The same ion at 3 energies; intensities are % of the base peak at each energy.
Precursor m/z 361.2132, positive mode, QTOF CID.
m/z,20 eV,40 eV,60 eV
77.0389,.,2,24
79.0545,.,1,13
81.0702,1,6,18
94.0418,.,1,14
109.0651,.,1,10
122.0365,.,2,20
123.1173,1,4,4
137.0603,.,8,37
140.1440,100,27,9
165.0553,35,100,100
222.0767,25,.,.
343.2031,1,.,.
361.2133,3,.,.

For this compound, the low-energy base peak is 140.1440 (C9H18N+) and the high-energy base peak is 165.0553 (C9H9O3+).
What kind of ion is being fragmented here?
[M+H]+
What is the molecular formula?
C20H28N2O4
SMILES:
N(CC(=O)N1CCCC1C1CCCC1)C(=O)c1ccc(OC)c(OC)c1
Record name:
N-[2-(2-cyclopentylpyrrolidin-1-yl)-2-oxoethyl]-3,4-dimethoxybenzamide
